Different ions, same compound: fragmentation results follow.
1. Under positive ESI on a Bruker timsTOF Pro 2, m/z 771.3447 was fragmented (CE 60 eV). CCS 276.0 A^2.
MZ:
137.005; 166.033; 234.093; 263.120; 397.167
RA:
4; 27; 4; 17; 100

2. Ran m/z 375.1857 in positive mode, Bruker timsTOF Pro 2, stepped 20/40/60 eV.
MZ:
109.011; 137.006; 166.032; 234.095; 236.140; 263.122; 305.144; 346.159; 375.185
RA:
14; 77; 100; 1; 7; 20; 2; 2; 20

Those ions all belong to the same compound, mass 374.1777 from 771.3447 as [2M+Na]+, 374.1784 from 375.1857 as [M+H]+.
FORMULA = C19H26N4O2S
FRAGMENTS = from the [2M+Na]+ precursor, 397.167 C19H26N4NaO2S+, 166.033 C8H8NOS+, 137.005 C7H5OS+
SMILES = CC(C)c1nc(C2CCCCCN2C(=O)c2cc3c(s2)CCNC3)no1
NAME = 2-[5-(propan-2-yl)-1,2,4-oxadiazol-3-yl]-1-{4H,5H,6H,7H-thieno[3,2-c]pyridine-2-carbonyl}azepane
